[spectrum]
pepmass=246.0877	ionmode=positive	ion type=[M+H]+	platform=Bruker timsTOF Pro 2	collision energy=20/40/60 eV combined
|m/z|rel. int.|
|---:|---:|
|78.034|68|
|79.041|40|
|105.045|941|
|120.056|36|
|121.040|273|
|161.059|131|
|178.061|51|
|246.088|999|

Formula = C12H11N3O3
Smiles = c1(-c2noc(COC(=O)C3CC3)n2)cccnc1
